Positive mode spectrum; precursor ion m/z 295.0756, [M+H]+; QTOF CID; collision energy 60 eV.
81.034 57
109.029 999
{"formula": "C13H14N2O4S", "fragments": "109.029 C6H5O2+, 81.034 C5H5O+", "smiles": "CCOC(=O)Cc1csc(NC(=O)c2occc2C)n1"}
